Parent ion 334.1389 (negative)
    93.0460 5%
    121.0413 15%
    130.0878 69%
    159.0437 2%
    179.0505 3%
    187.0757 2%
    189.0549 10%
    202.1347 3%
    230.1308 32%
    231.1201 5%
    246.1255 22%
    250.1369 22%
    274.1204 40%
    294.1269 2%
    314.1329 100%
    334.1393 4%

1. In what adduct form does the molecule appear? [M-H]-
2. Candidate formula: C14H20F3N3O3
3. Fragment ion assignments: 314.1329 C14H18F2N3O3-; 274.1204 C14H16N3O3-; 130.0878 C6H12NO2-; 93.0460 C5H5N2-
4. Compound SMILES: CC(C)CC(NC(=O)CC(c1nccn1C)C(F)(F)F)C(=O)O
5. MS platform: Bruker timsTOF Pro 2
6. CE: stepped 20/40/60 eV
7. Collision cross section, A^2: 172.7
